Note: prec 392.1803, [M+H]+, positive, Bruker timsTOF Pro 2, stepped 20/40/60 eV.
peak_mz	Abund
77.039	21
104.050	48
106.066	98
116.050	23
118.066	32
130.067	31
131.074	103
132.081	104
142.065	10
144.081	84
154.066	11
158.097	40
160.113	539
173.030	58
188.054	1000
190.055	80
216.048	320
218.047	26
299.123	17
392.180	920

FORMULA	C23H25N3OS
NAME	2-(2,4-dimethylphenyl)-N-(1-phenylpiperidin-4-yl)-1,3-thiazole-5-carboxamide
SMILES	Cc1ccc(-c2ncc(C(=O)NC3CCN(c4ccccc4)CC3)s2)c(C)c1
